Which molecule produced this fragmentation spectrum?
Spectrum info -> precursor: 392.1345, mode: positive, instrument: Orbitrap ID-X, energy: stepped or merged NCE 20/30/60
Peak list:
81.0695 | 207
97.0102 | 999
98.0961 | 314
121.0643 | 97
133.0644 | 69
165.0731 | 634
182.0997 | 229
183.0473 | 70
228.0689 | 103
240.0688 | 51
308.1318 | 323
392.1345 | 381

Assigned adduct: [M+H]+. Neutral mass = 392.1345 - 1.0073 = 391.1272 Da.
63 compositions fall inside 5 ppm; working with C20H25NO3S2 (-0.9 ppm; RDBE 9).
Interpretation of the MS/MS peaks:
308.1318 C16H22NO3S+, loss of C4H4S
228.0689 C10H14NO3S+, loss of C10H12S
183.0473 C9H11O2S+, loss of C11H15NOS
182.0997 C10H16NS+, loss of C10H10O3S
165.0731 C10H13S+, loss of C10H13NO3S
121.0643 C8H9O+, loss of C12H17NO2S2
98.0961 C6H12N+, loss of C14H14O3S2
97.0102 C5H5S+, loss of C15H21NO3S
81.0695 C6H9+, loss of C14H17NO3S2
Structure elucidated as s1cccc1C1(CNC(=O)CCc2ccc(S(C)(=O)=O)cc2)CCCC1; its formula is C20H25NO3S2.
Similar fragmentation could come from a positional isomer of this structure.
